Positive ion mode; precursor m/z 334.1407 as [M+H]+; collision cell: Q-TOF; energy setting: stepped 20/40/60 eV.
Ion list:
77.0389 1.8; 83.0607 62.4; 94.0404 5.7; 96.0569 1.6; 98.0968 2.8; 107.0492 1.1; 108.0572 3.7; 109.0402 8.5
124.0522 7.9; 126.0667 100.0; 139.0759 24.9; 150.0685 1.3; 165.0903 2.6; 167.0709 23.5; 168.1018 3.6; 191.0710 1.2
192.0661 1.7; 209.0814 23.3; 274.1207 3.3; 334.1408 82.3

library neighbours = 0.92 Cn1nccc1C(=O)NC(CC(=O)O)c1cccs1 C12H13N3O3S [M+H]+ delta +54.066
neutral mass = 333.1325
formula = C16H19N3O5
precursor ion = C16H20N3O5+
fragments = 209.0814 C11H13O4+, 167.0709 C9H11O3+, 139.0759 C8H11O2+, 126.0667 C5H8N3O+, 124.0522 C5H6N3O+, 109.0402 C5H5N2O+, 94.0404 C4H4N3+, 83.0607 C4H7N2+
smiles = COc1ccc(C(CC(=O)O)NC(=O)c2ccnn2C)cc1OC
name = 3-(3,4-dimethoxyphenyl)-3-[(1-methyl-1H-pyrazol-5-yl)formamido]propanoic acid
